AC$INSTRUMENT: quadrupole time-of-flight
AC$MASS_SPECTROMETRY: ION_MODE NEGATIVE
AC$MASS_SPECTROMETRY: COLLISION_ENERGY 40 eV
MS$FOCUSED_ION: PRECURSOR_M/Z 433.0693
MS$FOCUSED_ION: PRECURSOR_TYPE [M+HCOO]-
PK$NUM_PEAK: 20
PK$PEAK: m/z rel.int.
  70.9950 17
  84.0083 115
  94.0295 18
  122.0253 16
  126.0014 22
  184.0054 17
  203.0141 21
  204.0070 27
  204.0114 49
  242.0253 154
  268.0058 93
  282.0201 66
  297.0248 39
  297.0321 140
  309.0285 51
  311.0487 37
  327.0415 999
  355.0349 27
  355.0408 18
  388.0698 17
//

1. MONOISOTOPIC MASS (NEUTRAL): 388.0705
2. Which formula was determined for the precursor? C17H16F3N2O6S-
3. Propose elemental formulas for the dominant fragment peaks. 327.0415 C14H10F3N2O2S-, 242.0253 C11H7F3NS-, 84.0083 C3H2NO2-
4. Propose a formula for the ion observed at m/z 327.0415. C14H10F3N2O2S-
5. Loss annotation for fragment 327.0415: C3H6O4
6. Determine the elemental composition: C16H15F3N2O4S
7. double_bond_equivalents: 9
8. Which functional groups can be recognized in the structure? ester, amide, alcohol, methoxy, benzene ring, thiazole, trifluoromethyl
9. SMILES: COC(=O)C(O)CNC(=O)Cc1csc(-c2cccc(C(F)(F)F)c2)n1
